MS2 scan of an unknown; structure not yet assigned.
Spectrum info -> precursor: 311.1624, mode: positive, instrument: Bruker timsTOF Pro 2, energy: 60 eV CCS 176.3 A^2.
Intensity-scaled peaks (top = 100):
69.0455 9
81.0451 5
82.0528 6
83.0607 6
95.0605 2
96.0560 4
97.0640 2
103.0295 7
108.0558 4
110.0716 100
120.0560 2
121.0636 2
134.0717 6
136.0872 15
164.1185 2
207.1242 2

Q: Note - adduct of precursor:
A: [M+H]+
Q: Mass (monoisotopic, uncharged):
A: 310.1542
Q: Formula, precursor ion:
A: C16H19N6O+
Q: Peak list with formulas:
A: 136.0872 C7H10N3+, 110.0716 C5H8N3+, 69.0455 C3H5N2+
Q: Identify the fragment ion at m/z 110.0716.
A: C5H8N3+
Q: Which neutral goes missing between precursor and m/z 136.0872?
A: C9H9N3O
Q: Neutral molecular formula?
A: C16H18N6O
Q: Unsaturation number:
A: 11
Q: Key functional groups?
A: amide, aniline nitrogen, nitrile, pyridine, piperidine, imidazole
Q: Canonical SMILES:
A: Cn1ccnc1N1CCC(NC(=O)c2ccc(C#N)cn2)CC1
